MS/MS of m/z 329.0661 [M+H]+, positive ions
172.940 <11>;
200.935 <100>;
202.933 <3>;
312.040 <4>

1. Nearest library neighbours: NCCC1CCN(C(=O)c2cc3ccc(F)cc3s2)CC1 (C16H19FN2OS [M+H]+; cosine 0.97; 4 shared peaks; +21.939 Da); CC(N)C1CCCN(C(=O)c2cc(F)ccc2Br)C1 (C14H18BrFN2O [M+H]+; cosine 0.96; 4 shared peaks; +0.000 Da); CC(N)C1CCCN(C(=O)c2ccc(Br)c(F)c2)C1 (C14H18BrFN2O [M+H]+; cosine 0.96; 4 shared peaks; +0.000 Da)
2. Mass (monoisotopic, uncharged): 328.0587
3. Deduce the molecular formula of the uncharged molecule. C14H18BrFN2O
4. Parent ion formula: C14H19BrFN2O+
5. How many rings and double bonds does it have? 6
6. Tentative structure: CC(N)C1CCCN(C(=O)c2cc(F)cc(Br)c2)C1
7. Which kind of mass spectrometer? Bruker timsTOF Pro 2
8. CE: 40 eV
9. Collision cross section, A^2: 170.4
